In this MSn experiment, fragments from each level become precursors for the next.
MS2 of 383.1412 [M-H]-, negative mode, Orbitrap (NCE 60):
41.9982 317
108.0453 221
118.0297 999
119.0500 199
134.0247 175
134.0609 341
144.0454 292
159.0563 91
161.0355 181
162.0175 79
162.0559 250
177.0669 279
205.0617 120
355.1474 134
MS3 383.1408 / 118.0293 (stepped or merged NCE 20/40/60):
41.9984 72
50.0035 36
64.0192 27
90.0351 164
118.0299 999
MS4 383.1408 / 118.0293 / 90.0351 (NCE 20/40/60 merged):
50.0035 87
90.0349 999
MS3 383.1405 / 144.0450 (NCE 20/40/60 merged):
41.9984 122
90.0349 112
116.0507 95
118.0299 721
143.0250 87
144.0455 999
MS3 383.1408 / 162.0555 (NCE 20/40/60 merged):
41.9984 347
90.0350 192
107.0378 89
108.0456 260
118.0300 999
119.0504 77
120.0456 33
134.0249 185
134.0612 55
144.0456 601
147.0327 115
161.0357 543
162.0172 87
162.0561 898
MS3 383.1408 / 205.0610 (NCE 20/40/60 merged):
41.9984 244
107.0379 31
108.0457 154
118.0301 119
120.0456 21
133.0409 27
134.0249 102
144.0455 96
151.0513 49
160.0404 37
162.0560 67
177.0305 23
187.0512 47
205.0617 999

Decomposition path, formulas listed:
C21H20FN2O4-, minus C14H16FNO3 gives C7H4NO-, minus CO gives C6H4N-
C21H20FN2O4-, minus C12H14FNO3 gives C9H6NO-
C21H20FN2O4-, minus C12H12FNO2 gives C9H8NO2-
C21H20FN2O4-, minus C11H11FO gives C10H9N2O3-
Neutral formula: C21H21FN2O4
Please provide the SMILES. CC1Oc2c(cccc2C(=O)NC2(c3ccc(F)cc3)CCOCC2)NC1=O
